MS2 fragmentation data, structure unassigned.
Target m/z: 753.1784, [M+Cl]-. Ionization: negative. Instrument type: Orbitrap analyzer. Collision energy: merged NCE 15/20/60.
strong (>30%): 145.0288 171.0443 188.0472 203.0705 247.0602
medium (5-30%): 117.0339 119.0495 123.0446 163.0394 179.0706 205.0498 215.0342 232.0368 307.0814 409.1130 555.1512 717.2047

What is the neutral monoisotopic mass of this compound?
718.2109
Composition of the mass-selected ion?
C34H38ClO17-
Major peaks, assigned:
247.0602 C13H11O5-; 203.0705 C12H11O3-; 188.0472 C11H8O3-; 171.0443 C11H7O2-; 145.0288 C9H5O2-
Formula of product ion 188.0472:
C11H8O3-
Assign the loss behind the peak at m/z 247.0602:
C21H27ClO12
Do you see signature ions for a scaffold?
163.0394 = coumarate
Neutral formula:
C34H38O17
Number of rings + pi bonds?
16
To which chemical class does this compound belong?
Organooxygen compounds
Notes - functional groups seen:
ester, phenol, alcohol, methoxy, glycoside, benzene ring
Name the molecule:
Aloenin B
Annotated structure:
COc1cc(-c2c(C)cc(OC3OC(CO)C(O)C(O)C3O)cc2OC2OC(CO)C(O)C(O)C2OC(=O)C=Cc2ccc(O)cc2)oc(=O)c1
